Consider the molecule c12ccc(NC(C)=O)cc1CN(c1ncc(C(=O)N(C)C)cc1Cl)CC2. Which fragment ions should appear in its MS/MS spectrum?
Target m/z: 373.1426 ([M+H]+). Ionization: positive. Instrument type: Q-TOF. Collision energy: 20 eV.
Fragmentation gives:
mz,intensity,formula
328.0846,100,C17H15ClN3O2+
373.1426,62,C19H22ClN4O2+
331.1317,11,C17H20ClN4O+
286.0734,5,C15H13ClN3O+
212.0584,4,C9H11ClN3O+
162.0918,2,C10H12NO+
